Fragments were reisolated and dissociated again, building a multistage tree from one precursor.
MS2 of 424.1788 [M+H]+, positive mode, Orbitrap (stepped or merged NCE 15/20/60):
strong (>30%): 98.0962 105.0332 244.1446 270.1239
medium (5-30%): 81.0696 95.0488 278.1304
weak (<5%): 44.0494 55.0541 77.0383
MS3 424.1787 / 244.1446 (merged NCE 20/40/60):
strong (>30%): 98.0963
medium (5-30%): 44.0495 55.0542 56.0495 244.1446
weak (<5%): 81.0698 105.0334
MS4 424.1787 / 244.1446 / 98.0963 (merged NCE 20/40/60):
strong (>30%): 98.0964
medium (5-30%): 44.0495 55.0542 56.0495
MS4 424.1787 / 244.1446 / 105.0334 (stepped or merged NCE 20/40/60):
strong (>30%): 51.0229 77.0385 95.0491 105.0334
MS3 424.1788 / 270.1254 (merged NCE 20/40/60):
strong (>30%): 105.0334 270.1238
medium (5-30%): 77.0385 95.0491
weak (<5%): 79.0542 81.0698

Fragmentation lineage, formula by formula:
C22H23FN5O3+, minus C8H5FN2O2 gives C14H18N3O+, minus C8H6N2O gives C6H12N+
C22H23FN5O3+, minus C8H5FN2O2 gives C14H18N3O+, minus C7H13N3 gives C7H5O+
Neutral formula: C22H22FN5O3. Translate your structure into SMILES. N1(C(=O)Nc2ccc(F)c(C(N)=O)c2)CCCCCC1c1noc(-c2ccccc2)n1.
